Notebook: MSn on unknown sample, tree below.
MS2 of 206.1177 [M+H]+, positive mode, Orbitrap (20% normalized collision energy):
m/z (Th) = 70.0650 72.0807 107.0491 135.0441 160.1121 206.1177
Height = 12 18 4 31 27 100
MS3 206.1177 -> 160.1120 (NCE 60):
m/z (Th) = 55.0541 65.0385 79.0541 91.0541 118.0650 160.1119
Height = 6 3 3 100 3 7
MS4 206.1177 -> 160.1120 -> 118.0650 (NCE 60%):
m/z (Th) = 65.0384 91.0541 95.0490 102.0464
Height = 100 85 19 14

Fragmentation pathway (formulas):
C12H16NO2+ -(CH2O2)-> C11H14N+ -(C3H6)-> C8H8N+
FORMULA: C12H15NO2
SMILES: c1cccc(C(C(=O)O)N2CCCC2)c1
